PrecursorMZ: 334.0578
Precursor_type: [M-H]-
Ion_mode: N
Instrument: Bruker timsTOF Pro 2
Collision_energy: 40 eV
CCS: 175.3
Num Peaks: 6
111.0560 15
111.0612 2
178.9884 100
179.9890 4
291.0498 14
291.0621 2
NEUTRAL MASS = 335.0648
PRECURSOR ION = C13H12ClF3N3O2-
FRAGMENTS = 291.0498 C12H11ClF3N2O-; 178.9884 C7H3ClF3-; 111.0560 C5H7N2O-
NEUTRAL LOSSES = CHNO (isocyanic acid) to 291.0498
FORMULA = C13H13ClF3N3O2
RDBE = 7
GROUPS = amide, urea, benzene ring, pyrrolidine, trifluoromethyl, aryl chloride
SMILES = NC(=O)N1CCC(NC(=O)c2cc(Cl)cc(C(F)(F)F)c2)C1
